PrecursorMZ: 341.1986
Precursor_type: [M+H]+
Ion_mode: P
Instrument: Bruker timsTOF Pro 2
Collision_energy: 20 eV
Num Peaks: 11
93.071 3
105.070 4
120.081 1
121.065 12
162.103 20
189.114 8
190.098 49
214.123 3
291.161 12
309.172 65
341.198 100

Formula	C19H24N4O2
Name	N-{[2-(methoxymethyl)phenyl]methyl}-1-(pyrimidin-2-yl)piperidine-3-carboxamide
Smiles	COCc1ccccc1CNC(=O)C1CCCN(c2ncccn2)C1
